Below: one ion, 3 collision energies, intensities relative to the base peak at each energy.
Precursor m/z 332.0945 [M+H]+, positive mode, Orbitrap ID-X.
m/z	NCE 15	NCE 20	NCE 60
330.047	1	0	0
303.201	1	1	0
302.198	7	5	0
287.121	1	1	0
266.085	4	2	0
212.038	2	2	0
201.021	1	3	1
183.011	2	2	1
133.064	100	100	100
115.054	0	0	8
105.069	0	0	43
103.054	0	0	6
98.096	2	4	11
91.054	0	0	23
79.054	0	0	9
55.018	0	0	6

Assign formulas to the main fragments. 133.064 C9H9O+, 105.069 C8H9+, 91.054 C7H7+. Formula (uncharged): C17H17NO4S. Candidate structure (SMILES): O=C(CC1OCCc2ccccc21)NS(=O)(=O)c1ccccc1.
